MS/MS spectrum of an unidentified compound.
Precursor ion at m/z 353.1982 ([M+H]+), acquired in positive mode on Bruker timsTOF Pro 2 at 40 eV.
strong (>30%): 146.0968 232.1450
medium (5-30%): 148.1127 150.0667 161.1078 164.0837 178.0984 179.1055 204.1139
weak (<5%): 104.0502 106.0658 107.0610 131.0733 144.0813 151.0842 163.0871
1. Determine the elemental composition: C20H24N4O2
2. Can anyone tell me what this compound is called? 3-{3-ethyl-4-oxo-3H,4H,5H,6H,7H,8H-pyrido[3,4-d]pyrimidin-7-yl}-1-phenylpiperidin-2-one
3. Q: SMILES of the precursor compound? CCn1cnc2c(c1=O)CCN(C1CCCN(c3ccccc3)C1=O)C2
